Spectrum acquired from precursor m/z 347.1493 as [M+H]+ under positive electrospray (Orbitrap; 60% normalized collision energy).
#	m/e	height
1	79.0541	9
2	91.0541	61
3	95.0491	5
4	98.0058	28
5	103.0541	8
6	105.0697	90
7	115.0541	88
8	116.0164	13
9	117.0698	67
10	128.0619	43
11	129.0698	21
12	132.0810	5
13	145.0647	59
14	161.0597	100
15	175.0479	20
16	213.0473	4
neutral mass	346.1430
formula	C20H18N4O2
fragments	161.0597 C10H9O2+, 117.0698 C9H9+, 115.0541 C9H7+, 105.0697 C8H9+, 91.0541 C7H7+
smiles	Cc1ccc2c(Cn3nnnc3CCc3ccccc3)cc(=O)oc2c1
